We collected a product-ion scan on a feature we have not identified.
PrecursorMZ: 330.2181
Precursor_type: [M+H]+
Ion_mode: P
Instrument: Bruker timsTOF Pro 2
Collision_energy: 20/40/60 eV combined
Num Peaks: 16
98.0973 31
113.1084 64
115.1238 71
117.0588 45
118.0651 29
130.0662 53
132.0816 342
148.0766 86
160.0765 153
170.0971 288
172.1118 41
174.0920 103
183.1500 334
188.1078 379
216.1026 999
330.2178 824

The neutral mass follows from [M+H]+ as 330.2181 - 1.0073 = 329.2108 Da.
Mass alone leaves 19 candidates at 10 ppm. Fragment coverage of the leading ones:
C10H29FN7O2P +1.2 ppm, 69%
C19H27N3O2 +1.5 ppm, 98%
C9H25F2N9O2 +2.7 ppm, 72%
C14H28ClN7 +4.1 ppm, 74%
C12H24FN9O +6.2 ppm, 66%
Formula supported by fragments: C19H27N3O2, +1.5 ppm, RDBE 8.
Annotated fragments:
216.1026 C13H14NO2+, loss of C6H14N2
188.1078 C12H14NO+, loss of C7H14N2O
183.1500 C10H19N2O+, loss of C9H9NO
174.0920 C11H12NO+, loss of C8H16N2O
170.0971 C12H12N+, loss of C7H16N2O2
160.0765 C10H10NO+, loss of C9H18N2O
148.0766 C9H10NO+, loss of C10H18N2O
132.0816 C9H10N+, loss of C10H18N2O2
115.1238 C6H15N2+, loss of C13H13NO2
We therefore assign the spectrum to CC1CN(C(=O)CCCN2C(=O)CCc3ccccc32)CC(C)N1, a compound of formula C19H27N3O2.
